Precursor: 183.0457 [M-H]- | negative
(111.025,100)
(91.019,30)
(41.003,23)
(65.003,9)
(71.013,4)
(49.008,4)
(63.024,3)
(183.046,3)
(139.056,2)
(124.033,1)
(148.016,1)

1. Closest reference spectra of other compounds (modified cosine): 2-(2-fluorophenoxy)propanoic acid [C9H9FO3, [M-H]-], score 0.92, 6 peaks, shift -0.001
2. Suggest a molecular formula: C9H9FO3
3. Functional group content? carboxylic acid, benzene ring, aryl fluoride
4. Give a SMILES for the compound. CC(Oc1cccc(F)c1)C(=O)O
5. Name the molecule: 2-(3-fluorophenoxy)propanoic acid
6. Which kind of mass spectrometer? Orbitrap ID-X, MSn scans merged into one pseudo-MS2
7. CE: stepped or merged NCE 15/20/40/60
